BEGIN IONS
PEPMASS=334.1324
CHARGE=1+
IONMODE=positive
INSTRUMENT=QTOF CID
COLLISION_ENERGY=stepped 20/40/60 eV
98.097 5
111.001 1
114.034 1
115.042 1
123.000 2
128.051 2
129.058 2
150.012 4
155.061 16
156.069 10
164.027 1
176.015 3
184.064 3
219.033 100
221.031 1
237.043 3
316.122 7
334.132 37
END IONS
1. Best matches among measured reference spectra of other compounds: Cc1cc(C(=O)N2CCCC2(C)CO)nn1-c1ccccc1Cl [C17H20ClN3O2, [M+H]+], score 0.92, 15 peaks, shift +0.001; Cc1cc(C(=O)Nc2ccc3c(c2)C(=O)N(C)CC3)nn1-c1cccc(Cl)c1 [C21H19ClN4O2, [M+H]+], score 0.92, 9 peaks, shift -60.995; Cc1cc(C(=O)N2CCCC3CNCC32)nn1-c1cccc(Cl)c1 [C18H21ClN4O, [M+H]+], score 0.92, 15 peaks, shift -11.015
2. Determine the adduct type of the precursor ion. [M+H]+
3. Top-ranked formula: C17H20ClN3O2
4. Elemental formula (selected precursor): C17H21ClN3O2+
5. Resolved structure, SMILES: c1(C(=O)N2CC(O)CCC2C)cc(C)n(-c2cccc(Cl)c2)n1
6. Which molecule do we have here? rac-(3R,6R)-1-[1-(3-chlorophenyl)-5-methyl-1H-pyrazole-3-carbonyl]-6-methylpiperidin-3-ol
